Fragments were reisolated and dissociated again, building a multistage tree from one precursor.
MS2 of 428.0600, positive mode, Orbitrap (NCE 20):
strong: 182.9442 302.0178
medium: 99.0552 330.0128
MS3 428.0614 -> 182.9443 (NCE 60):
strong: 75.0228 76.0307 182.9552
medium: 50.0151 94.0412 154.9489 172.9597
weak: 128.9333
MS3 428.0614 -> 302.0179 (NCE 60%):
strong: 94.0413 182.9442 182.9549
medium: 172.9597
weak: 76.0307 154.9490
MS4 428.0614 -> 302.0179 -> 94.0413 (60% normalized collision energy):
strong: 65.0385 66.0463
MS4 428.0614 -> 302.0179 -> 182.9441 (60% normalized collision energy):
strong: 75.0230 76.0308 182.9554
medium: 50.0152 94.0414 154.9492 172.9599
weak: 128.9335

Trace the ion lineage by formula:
C20H19BrN3O3+ -(C13H15N3O2)-> C7H4BrO+
C20H19BrN3O3+ -(C5H6N2O2)-> C15H13BrNO+ -(C8H9N)-> C7H4BrO+
Question: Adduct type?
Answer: [M+H]+
Question: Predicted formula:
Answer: C20H18BrN3O3
Question: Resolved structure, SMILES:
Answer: Cc1cc(NC(=O)C(Cc2ccccc2)NC(=O)c2ccccc2Br)no1
